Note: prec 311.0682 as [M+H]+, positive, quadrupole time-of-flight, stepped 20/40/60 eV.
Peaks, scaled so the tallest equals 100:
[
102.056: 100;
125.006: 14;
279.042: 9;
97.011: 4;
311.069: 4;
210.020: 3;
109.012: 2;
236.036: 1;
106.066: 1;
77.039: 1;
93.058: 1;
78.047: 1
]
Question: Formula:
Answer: C11H13F3N2O3S
Question: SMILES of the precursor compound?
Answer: O=C(NCCN=S(=O)(c1ccccc1)C(F)(F)F)OC
